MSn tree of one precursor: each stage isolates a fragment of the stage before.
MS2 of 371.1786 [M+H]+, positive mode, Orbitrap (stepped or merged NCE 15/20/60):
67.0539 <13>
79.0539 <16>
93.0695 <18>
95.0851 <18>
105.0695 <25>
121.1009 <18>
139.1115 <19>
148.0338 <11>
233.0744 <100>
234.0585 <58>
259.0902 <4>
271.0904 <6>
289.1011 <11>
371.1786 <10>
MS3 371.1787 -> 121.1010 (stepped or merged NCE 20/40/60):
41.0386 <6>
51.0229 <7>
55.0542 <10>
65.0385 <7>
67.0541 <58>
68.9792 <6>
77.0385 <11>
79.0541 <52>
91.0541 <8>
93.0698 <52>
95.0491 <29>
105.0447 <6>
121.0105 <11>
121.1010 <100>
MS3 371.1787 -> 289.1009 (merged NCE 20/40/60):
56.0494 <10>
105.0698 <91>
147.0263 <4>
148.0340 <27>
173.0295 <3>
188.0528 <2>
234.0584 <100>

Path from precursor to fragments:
C21H27N2O2S+ -(C12H14N2O2S)-> C9H13+
C21H27N2O2S+ -(C6H10)-> C15H17N2O2S+
formula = C21H26N2O2S
smiles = Cc1ccc(Cc2nc(C(=O)NC3CCOC4(CCCC4)C3)cs2)cc1
